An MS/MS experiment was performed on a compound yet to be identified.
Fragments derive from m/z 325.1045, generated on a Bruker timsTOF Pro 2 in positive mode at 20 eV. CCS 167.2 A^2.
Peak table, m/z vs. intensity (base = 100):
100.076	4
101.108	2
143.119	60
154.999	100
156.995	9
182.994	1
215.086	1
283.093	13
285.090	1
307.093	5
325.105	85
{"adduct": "[M+H]+", "formula": "C15H20N2O2S2", "smiles": "CC(=O)N1CCCN(C(=O)C2SCCc3sccc32)CC1"}
